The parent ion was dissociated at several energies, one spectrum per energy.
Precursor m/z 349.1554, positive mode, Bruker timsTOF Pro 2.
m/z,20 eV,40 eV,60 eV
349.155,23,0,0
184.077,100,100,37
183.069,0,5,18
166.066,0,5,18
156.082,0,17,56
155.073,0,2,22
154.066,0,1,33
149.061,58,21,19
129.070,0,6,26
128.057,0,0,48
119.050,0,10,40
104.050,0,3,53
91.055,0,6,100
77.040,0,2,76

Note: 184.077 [C12H10NO+] is the top peak at low CE, replaced by 91.055 [C7H7+] once the energy is high.
1. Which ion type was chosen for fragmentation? [M+H]+
2. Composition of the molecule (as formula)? C21H20N2O3
3. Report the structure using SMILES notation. c1cccc(C(=O)NCc2ccc(Oc3ccccc3)nc2)c1COC
